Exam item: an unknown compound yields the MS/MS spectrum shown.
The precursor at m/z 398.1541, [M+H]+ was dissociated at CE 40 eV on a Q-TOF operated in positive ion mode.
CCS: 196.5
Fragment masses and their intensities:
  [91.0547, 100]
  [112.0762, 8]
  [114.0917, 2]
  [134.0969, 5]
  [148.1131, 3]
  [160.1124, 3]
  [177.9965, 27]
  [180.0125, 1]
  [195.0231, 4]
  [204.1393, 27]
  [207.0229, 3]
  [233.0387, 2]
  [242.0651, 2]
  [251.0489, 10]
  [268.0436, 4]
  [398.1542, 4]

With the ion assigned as [M+H]+, the free molecule has mass 398.1541 - 1.0073 = 397.1468.
formula_candidates=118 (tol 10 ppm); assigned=C21H23N3O3S; error=+2.0 ppm; rdbe=12
Going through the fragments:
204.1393 C13H18NO+, loss of C8H6N2O2S
177.9965 C8H4NO2S+, loss of C13H20N2O
134.0969 C9H12N+, loss of C12H12N2O3S
112.0762 C6H10NO+, loss of C15H14N2O2S
91.0547 C7H7+, loss of C14H17N3O3S; benzyl/tropylium
Here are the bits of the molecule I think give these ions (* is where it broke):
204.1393 *CC1CN(Cc2ccccc2)CCCO1
177.9965 *C(=O)c1csc(-c2ccoc2)n1
91.0547 *Cc1ccccc1
Solution: N-[(4-benzyl-1,4-oxazepan-2-yl)methyl]-2-(furan-3-yl)-1,3-thiazole-4-carboxamide (C21H23N3O3S), SMILES O=C(NCC1CN(Cc2ccccc2)CCCO1)c1csc(-c2ccoc2)n1.
